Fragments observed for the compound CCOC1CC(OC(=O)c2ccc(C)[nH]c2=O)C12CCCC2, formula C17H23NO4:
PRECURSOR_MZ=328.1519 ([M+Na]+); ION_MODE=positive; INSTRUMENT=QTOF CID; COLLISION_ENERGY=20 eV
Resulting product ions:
High (>30%): [176.0328,328.1519,150.0916]
Mid (5-30%): [135.0442,204.0641,107.0494,158.0226,133.0649]
Low (<5%): [107.0853]
